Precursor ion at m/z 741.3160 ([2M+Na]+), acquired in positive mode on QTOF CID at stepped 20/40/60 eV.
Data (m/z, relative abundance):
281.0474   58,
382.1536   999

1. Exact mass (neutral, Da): 359.1645
2. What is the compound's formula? C19H22FN3O3
